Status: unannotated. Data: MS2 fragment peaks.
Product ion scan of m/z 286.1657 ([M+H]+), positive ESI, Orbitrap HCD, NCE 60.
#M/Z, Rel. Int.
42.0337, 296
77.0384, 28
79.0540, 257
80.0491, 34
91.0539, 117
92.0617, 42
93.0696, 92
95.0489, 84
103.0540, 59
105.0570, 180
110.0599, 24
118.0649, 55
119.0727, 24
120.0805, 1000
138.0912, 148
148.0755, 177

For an [M+H]+ ion, the uncharged species has mass 286.1657 - 1.0073 = 285.1584 Da.
5 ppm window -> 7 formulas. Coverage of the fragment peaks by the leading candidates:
C15H27NS2 -0.2 ppm, 79%
C15H19N5O -1.9 ppm, 100%
C10H19F4N5 +2.7 ppm, 21%
C14H23NO5 +2.8 ppm, 89%
C7H21ClFN9 -2.9 ppm, 70%
Assigned: C15H19N5O; ppm error -1.9; rings + double bonds 9.
Assign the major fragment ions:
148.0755 C9H10NO+, loss of C6H10N4
120.0805 C8H10N+, loss of C7H10N4O
105.0570 C7H7N+, loss of C8H13N4O
79.0540 C6H7+, loss of C9H13N5O
42.0337 C2H4N+, loss of C13H16N4O
Parts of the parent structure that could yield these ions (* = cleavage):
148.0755 *C(=O)c1cccc(N(C)C)c1
120.0805 *c1cccc(N(C)C)c1
79.0540 *c1cccc(*)c1
Note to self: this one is Cc1nnc(NC(=O)c2cccc(N(C)C)c2)n1C1CC1, C15H19N5O.
